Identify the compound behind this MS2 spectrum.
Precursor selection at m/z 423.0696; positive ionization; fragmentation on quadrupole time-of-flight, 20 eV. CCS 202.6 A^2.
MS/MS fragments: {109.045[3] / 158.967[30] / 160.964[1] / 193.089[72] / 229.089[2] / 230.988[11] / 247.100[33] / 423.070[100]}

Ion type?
[M+H]+
Formula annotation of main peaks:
230.988 C9H8ClO3S+, 158.967 C6H4ClOS+, 109.045 C7H6F+
What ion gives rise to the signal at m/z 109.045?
C7H6F+
Anyone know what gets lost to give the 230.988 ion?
C9H9FN4
What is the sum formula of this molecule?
C18H16ClFN4O3S
In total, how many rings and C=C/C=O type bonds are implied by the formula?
12
Any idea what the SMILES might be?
O=C(CCS(=O)(=O)c1ccc(Cl)cc1)Nc1ncn(Cc2cccc(F)c2)n1
